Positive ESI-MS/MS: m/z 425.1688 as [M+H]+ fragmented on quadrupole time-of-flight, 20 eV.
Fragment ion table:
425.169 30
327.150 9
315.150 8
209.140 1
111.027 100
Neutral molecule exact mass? 424.1603. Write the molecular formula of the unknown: C19H28N4O3S2. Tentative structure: Cc1cc(NC(=O)CN(Cc2ccc(C)s2)C(C)C)n(C2CCS(=O)(=O)C2)n1.
